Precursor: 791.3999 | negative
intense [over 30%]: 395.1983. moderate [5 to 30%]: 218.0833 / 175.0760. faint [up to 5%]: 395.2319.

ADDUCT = [2M-H]-
FORMULA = C23H28N2O4
GROUPS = carboxylic acid, alcohol, urea, benzene ring, pyrrolidine
SMILES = O=C(O)CCC(Cc1ccccc1)NC(=O)N1CCC(CO)(c2ccccc2)C1
INSTRUMENT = Bruker timsTOF Pro 2
COLLISION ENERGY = 40 eV
CCS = 279.6
